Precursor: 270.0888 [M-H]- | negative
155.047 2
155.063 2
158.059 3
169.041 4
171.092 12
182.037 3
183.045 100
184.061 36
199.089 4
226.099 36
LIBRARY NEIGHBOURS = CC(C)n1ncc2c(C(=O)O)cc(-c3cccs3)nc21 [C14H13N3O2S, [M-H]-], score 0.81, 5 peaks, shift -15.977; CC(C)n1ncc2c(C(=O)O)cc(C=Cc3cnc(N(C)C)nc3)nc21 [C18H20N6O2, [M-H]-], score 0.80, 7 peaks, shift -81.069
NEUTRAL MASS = 271.0957
FORMULA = C14H13N3O3
FRAGMENTS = 226.099 C13H12N3O-, 182.037 C10H4N3O-, 169.041 C10H5N2O-
SMILES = CC(C)n1ncc2c(C(=O)O)cc(-c3ccco3)nc21
INSTRUMENT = Bruker timsTOF Pro 2
COLLISION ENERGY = 40 eV
CCS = 168.4
